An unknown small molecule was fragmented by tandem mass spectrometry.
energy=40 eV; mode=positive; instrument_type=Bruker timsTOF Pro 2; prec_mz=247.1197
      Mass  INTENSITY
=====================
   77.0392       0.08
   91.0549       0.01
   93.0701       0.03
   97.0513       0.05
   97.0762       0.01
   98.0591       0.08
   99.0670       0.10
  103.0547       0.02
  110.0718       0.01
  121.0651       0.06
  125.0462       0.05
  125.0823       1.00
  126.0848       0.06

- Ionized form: [M+H]+
- Neutral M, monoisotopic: 246.1117
- Can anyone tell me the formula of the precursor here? C12H15N4O2+
- Main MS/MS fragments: 125.0823 C5H9N4+; 99.0670 C3H7N4+; 77.0392 C6H5+
- Ion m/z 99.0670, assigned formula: C3H7N4+
- Going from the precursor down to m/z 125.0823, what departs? C7H6O2
- Any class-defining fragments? 77.0392 = phenyl
- What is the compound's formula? C12H14N4O2
- how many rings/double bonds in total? 8
- Contained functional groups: amide; benzene ring
- SMILES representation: CC(Oc1ccccc1)C(=O)Nc1nncn1C
- Molecule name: N-(4-methyl-4H-1,2,4-triazol-3-yl)-2-phenoxypropanamide
